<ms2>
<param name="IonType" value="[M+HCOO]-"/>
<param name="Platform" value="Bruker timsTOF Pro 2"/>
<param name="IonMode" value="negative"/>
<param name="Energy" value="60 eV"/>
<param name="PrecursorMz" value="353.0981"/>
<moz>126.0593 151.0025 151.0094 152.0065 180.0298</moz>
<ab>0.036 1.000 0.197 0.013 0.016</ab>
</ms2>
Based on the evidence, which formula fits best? C15H17FN2O2S
Rings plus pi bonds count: 8
Structure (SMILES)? N(Cc1cc2cc(F)ccc2s1)C(=O)NCC1(CO)CC1
Name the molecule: 1-[(5-fluoro-1-benzothiophen-2-yl)methyl]-3-{[1-(hydroxymethyl)cyclopropyl]methyl}urea
